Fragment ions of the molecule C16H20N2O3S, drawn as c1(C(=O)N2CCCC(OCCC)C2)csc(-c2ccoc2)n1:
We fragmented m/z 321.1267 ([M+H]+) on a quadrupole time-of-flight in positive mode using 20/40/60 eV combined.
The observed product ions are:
106.0293 (125), 122.0063 (42), 150.0014 (185), 177.9963 (999), 196.0072 (33), 207.0227 (45), 261.0698 (555), 321.1274 (219)
CCS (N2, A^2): 170.6
